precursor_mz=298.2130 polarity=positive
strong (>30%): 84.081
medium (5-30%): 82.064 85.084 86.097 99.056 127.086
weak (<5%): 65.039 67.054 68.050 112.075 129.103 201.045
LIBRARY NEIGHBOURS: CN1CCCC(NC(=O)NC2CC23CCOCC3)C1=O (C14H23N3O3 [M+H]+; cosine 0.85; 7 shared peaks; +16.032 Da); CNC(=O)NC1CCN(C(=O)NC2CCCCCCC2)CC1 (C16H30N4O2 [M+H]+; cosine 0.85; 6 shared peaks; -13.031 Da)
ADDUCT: [M+H]+
CANDIDATE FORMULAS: C8H27N9OS (-0.7 ppm), C15H27N3O3 (+1.6 ppm), C13H26F3N3O (+9.8 ppm); 11 CHNOPSFCl formulas within 10 ppm
FORMULA: C15H27N3O3
FRAGMENTS: 127.086 C6H11N2O+; 99.056 C4H7N2O+; 86.097 C5H12N+; 84.081 C5H10N+; 82.064 C5H8N+
RDBE: 4
GROUPS: urea, carbamate, piperidine
SMILES: N(C)(CC1CC1)C(=O)NC1CCN(C(=O)OC(C)C)CC1
INSTRUMENT: Bruker timsTOF Pro 2
COLLISION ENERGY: 60 eV
CCS: 172.7
